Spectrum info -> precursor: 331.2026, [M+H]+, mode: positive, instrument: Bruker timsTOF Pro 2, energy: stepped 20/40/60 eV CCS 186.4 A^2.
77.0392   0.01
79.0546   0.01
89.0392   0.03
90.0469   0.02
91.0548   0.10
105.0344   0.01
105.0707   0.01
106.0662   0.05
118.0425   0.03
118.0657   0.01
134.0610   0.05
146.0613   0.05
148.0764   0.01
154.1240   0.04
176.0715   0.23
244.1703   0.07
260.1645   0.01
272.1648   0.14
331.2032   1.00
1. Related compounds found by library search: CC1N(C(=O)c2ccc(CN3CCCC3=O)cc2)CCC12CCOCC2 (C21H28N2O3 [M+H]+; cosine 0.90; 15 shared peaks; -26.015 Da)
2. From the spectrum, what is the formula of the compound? C19H26N2O3
3. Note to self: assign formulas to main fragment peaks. 272.1648 C17H22NO2+, 244.1703 C16H22NO+, 176.0715 C10H10NO2+, 134.0610 C8H8NO+, 91.0548 C7H7+
4. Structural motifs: amide; benzene ring; pyrrolidine
5. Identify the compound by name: N-[(4-{1-methyl-8-oxa-2-azaspiro[4.5]decane-2-carbonyl}phenyl)methyl]acetamide
6. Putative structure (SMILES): c1(CNC(C)=O)ccc(C(=O)N2CCC3(CCOCC3)C2C)cc1
